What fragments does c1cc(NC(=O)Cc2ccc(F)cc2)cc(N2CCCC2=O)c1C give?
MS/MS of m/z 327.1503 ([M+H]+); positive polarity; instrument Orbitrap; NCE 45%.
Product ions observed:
106.065 ... 13 "C7H8N+", 109.045 ... 100 "C7H6F+", 173.107 ... 7 "C11H13N2+", 174.091 ... 3 "C11H12NO+", 191.118 ... 41 "C11H15N2O+", 309.140 ... 6 "C19H18FN2O+", 327.151 ... 5 "C19H20FN2O2+"
